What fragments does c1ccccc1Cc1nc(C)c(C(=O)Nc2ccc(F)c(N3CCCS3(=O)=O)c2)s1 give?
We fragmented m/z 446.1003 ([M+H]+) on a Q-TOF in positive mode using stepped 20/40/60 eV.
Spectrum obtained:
91.0544 ... 9 (C7H7+); 112.0217 ... 21 (C5H6NS+); 139.0090 ... 3 (C6H5NOS+); 165.0463 ... 2 (C8H6FN2O+); 188.0534 ... 12 (C8H11FNOS+); 190.0677 ... 15 (C11H12NS+); 191.0658 ... 6; 207.0152 ... 5; 216.0481 ... 25 (C12H10NOS+); 235.0342 ... 2 (C11H8FN2OS+); 243.0804 ... 2; 276.0607 ... 2 (C13H11FN3OS+); 354.1079 ... 46 (C19H17FN3OS+); 356.1060 ... 4; 446.1015 ... 100 (C21H21FN3O3S2+).
